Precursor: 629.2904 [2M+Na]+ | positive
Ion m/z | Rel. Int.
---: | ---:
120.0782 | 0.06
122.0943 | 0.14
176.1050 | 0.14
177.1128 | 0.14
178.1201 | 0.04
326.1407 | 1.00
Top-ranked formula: C14H25NO4S
Main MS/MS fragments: 326.1407 C14H25NNaO4S+, 178.1201 C9H17NNaO+, 176.1050 C9H15NNaO+, 122.0943 C6H13NNa+, 120.0782 C6H11NNa+
Proposed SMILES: CC(C(=O)N1CCCCCC1)S(=O)(=O)C1CCOC1C
MS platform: Bruker timsTOF Pro 2
CE: 60 eV
CCS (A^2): 246.0
